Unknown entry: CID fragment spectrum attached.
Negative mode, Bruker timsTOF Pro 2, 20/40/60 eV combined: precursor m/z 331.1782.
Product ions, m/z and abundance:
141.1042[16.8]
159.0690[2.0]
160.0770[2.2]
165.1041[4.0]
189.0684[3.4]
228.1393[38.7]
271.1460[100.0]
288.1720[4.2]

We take [M-H]-, so the intact neutral weighs 331.1782 + 1.0073 = 332.1855 Da.
10 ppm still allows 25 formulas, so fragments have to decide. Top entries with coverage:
C17H24N4O3 +1.9 ppm, 100%
C12H25ClN8O +4.5 ppm, 98%
C11H25N8O2P +5.0 ppm, 97%
C10H21FN10O2 +6.6 ppm, 98%
C13H20N10O +10.0 ppm, 98%
Unlike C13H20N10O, C17H24N4O3 can explain m/z 189.0684, namely as C10H9N2O2-.
Fragment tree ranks C17H24N4O3 first (+1.9 ppm, RDBE 8).
Main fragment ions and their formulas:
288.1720 C16H22N3O2-, loss of isocyanic acid (CHNO)
271.1460 C16H19N2O2-, loss of CH4N2O
228.1393 C15H18NO-, loss of C2H5N3O2
165.1041 C9H13N2O-, loss of C8H10N2O2
141.1042 C7H13N2O-, loss of C10H10N2O2
The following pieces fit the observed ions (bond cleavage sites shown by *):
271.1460 *C(CC(=O)N(CC(N)=O)C1CCCC1)c1ccccc1
228.1393 *CN(C(=O)CC(*)c1ccccc1)C1CCCC1
165.1041 *CC(NC(N)=O)c1ccccc1
141.1042 *N(CC(N)=O)C1CCCC1
Spectrum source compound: NC(=O)CN(C(=O)CC(NC(N)=O)c1ccccc1)C1CCCC1, C17H24N4O3.
Remember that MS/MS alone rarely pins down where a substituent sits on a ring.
